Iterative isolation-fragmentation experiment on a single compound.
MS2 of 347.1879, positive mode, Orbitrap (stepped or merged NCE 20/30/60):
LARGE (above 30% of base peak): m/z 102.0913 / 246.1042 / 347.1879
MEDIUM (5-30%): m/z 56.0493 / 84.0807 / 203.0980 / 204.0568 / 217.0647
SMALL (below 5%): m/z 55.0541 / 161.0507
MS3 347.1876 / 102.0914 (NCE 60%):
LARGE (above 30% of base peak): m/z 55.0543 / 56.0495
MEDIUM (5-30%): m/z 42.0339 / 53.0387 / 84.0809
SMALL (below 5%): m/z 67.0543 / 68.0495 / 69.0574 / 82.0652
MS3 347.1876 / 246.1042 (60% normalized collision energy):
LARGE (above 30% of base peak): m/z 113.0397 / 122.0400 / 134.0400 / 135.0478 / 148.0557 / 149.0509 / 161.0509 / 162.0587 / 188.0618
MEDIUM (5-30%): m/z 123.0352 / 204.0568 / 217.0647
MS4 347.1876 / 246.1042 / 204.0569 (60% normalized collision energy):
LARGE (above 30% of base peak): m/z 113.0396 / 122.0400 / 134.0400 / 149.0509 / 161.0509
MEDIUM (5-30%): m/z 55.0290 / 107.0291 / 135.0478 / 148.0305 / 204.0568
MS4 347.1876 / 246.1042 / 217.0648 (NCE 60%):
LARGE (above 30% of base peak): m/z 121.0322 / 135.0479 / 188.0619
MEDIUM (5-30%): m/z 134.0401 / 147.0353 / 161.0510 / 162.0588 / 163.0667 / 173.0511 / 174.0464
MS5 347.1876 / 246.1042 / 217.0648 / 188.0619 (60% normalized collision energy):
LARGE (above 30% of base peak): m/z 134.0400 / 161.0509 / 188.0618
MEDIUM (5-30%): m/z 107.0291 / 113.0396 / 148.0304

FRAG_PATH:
C18H24FN4O2+, minus C13H12FN3O gives C5H12NO+
C18H24FN4O2+, minus C5H11NO gives C13H13FN3O+, minus C3H6 gives C10H7FN3O+
C18H24FN4O2+, minus C5H11NO gives C13H13FN3O+, minus C2H5 gives C11H8FN3O+, minus CHO gives C10H7FN3+
adduct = [M+H]+
formula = C18H23FN4O2
smiles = C1CN(C(=O)Nc2cnn(-c3cccc(F)c3)c2CCC)CCC1O
